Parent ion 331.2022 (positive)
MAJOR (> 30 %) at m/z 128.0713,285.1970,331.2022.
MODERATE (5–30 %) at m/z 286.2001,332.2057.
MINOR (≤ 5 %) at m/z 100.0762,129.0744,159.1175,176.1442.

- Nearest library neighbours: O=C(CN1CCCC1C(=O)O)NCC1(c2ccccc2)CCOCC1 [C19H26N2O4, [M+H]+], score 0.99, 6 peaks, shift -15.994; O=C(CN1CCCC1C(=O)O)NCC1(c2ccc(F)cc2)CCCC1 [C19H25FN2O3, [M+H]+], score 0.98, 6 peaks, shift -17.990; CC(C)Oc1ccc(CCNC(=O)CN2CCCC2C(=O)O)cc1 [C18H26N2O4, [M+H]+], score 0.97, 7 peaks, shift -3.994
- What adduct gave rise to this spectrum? [M+H]+
- Possible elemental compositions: C19H26N2O3 (+1.8 ppm), C17H31O4P (-3.2 ppm), C16H30ClF3O (+3.6 ppm), C13H28F2N2O5 (-5.2 ppm), C16H30N2O3S (-8.5 ppm); 26 CHNOPSFCl formulas within 10 ppm
- Which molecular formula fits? C19H26N2O3
- Annotated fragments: 285.1970 C18H25N2O+, 176.1442 C12H18N+, 128.0713 C6H10NO2+
- What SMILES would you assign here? O=C(CN1CCCC1C(=O)O)NCC1(c2ccccc2)CCCC1
- So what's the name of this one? 1-({[(1-phenylcyclopentyl)methyl]carbamoyl}methyl)pyrrolidine-2-carboxylic acid
- Instrument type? Bruker timsTOF Pro 2
- Collision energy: 20 eV
- CCS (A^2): 178.2
